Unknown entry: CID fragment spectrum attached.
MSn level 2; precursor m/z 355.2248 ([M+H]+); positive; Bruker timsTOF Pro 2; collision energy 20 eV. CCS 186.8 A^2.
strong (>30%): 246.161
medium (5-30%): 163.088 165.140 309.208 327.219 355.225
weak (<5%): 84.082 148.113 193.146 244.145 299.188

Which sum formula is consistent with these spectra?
C19H26N6O
Structural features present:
amide, pyrrolidine, pyrazole
Structural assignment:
O=C(Cc1n[nH]c2c1CCCC2)N1CCCC1Cn1cc(C2CC2)nn1
